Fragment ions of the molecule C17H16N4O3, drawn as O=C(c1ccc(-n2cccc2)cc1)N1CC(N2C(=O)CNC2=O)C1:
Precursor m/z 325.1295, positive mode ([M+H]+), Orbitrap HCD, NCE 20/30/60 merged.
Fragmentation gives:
strong (> 30 %) at m/z 142.0652 [C10H8N+]; 170.0601 [C11H8NO+].
medium (5–30 %) at m/z 115.0542; 127.0501 [C5H7N2O2+]; 157.0607; 325.1296 [C17H17N4O3+].
weak (≤ 5 %) at m/z 118.0651 [C8H8N+]; 146.0601 [C9H8NO+]; 160.0758 [C10H10NO+].
